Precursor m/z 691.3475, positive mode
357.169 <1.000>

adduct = [2M+Na]+
formula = C20H22N4O
fragments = 357.169 C20H22N4NaO+
instrument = Bruker timsTOF Pro 2
collision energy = 40 eV
ccs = 251.3
